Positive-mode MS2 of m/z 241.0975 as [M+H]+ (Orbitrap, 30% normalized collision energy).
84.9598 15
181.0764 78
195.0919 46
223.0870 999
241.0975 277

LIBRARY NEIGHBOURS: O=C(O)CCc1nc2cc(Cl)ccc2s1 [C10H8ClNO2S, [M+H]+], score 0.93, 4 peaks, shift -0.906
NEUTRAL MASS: 240.0899
CANDIDATE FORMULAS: C6H14ClFN6O (+0.2 ppm), C7H12N8S (-1.4 ppm), C14H12N2O2 (+1.4 ppm), C8H18Cl2N4 (-2.6 ppm); 8 CHNOPSFCl formulas within 5 ppm
FORMULA: C14H12N2O2
FRAGMENTS: 223.0870 C14H11N2O+, 195.0919 C13H11N2+, 181.0764 C12H9N2+
RDBE: 10
CLASS: Alkaloids and derivatives / Harmala alkaloids
NP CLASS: Alkaloids > Tryptophan alkaloids
NAME: 3-(9H-pyrido(3,4-b)indol-1-yl)propanoic acid
SMILES: O=C(O)CCc1nccc2c1[nH]c1ccccc12
REPORTED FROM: Picrasma quassioides, Eurycoma longifolia, Aerva lanata and 3 more
